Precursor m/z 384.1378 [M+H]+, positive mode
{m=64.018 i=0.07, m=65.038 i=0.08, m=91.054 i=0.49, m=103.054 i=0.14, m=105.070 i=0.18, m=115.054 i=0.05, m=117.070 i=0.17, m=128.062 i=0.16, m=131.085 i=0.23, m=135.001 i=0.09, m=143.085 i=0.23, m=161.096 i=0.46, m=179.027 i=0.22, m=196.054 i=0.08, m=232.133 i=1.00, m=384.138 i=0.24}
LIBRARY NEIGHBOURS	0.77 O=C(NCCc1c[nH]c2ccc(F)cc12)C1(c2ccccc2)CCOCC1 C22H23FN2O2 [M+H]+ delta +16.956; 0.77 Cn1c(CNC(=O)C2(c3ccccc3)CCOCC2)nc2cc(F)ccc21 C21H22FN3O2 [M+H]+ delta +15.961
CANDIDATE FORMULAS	C20H21N3O3S (+0.4 ppm), C15H21F4N3O2S (+3.8 ppm), C13H18FN9O2S (+4.4 ppm), C16H20F2N5O2P (-4.6 ppm); 60 CHNOPSFCl formulas within 5 ppm
FORMULA	C20H21N3O3S
SMILES	O=C(NCCn1cnc2ccsc2c1=O)C1(c2ccccc2)CCOCC1
INSTRUMENT	Orbitrap ID-X, MSn scans merged into one pseudo-MS2
COLLISION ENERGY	stepped or merged NCE 20/30/40/60
